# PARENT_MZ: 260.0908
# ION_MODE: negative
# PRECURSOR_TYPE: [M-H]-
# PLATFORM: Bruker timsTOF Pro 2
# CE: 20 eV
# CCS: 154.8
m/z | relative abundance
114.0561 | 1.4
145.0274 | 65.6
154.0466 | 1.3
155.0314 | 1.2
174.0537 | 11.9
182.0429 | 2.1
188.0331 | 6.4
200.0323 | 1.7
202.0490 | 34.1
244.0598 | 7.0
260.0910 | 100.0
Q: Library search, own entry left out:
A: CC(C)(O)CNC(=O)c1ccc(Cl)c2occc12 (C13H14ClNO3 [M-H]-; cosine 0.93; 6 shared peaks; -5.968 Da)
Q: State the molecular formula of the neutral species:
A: C12H14F3NO2
Q: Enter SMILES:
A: CC(C)(O)CNC(=O)c1ccc(C(F)(F)F)cc1
